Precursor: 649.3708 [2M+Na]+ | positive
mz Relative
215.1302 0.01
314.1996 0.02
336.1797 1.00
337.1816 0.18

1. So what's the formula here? C17H23N5O
2. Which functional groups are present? amide, pyrrolidine
3. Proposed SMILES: Cc1cc(C)c(C(=O)N2CCCC2Cn2cc(C3CC3)nn2)[nH]1
4. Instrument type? Bruker timsTOF Pro 2
5. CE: 20 eV
6. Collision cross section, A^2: 247.8
